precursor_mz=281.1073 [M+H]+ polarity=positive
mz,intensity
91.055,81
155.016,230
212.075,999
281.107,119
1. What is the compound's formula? C12H16N4O2S
2. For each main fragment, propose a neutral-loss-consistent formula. 212.075 C10H14NO2S+; 155.016 C7H7O2S+; 91.055 C7H7+
3. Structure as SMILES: Cc1ccc(S(=O)(=O)N(C)CCn2cnnc2)cc1
4. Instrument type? Bruker timsTOF Pro 2
5. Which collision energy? 20 eV
6. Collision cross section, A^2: 162.8
